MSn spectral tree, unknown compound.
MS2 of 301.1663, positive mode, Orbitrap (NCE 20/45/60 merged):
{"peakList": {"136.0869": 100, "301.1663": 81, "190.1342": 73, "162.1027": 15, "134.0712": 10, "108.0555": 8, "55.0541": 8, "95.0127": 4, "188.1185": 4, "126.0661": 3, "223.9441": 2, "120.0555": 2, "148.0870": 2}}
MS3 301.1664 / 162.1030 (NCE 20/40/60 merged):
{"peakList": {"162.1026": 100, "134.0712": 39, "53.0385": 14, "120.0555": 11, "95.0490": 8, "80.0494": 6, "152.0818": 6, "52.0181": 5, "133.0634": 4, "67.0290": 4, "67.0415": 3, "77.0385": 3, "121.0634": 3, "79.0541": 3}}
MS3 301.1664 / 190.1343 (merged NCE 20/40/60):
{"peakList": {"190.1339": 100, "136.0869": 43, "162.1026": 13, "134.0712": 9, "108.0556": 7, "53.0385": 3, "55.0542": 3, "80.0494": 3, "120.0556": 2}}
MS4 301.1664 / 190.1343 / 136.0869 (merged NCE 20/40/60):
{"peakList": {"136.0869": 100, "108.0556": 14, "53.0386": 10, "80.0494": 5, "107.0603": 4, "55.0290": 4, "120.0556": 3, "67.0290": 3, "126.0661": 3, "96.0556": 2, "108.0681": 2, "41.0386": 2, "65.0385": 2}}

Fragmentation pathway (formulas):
C16H21N4O2+, minus C7H9NO2 gives C9H12N3+
C16H21N4O2+, minus C5H5NO2 gives C11H16N3+, minus C4H6 gives C7H10N3+
1. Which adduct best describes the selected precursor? [M+H]+
2. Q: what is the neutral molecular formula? C16H20N4O2
3. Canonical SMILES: C1CC1c1cc(N2CCC(NC(=O)c3ccco3)CC2)n[nH]1
